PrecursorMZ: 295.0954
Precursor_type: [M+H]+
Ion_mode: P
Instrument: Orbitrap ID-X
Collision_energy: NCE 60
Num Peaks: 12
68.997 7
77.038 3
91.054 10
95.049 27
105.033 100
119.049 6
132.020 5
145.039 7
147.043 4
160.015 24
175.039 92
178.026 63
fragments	175.039 C10H7O3+; 160.015 C9H4O3+; 105.033 C7H5O+
formula	C18H14O4
smiles	COc1c(C(=O)CC(=O)c2ccccc2)ccc2occc12
name	Pongamol
reported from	Pongamia pinnata, Tephrosia purpurea and others
